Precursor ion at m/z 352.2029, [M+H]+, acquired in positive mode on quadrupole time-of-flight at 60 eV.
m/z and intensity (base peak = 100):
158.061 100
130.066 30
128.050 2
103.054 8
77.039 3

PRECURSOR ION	C21H26N3O2+
FORMULA	C21H25N3O2
GROUPS	amide; tertiary amine; benzene ring; indole; piperidine; furan
SMILES	Cn1cc(C(=O)NCC(c2ccco2)N2CCCCC2)c2ccccc21
